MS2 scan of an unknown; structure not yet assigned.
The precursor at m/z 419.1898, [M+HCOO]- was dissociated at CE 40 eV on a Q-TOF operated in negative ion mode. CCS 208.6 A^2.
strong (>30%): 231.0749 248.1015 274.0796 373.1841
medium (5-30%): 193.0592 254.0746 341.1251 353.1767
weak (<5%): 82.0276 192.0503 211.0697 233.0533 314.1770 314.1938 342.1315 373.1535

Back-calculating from [M+HCOO]-, 419.1898 - 44.9982 yields a neutral mass of 374.1916 Da.
65 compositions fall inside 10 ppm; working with C20H24F2N4O (-0.6 ppm; RDBE 10).
Annotated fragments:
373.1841 C20H23F2N4O-, loss of formic acid from the adduct (CH2O2)
353.1767 C20H22FN4O-, loss of CH3FO2
274.0796 C14H10F2N3O-, loss of C7H15NO2
248.1015 C13H12F2N3-, loss of C8H13NO3
231.0749 C13H9F2N2-, loss of C8H16N2O3
Substructure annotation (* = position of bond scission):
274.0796 *C(=O)NC1CCc2nc(-c3ccc(F)cc3F)cn2C1
248.1015 *NC1CCc2nc(-c3ccc(F)cc3F)cn2C1
231.0749 *C1CCc2nc(-c3ccc(F)cc3F)cn2C1
Output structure CCN(CC1CC1)C(=O)NC1CCc2nc(-c3ccc(F)cc3F)cn2C1, formula C20H24F2N4O.
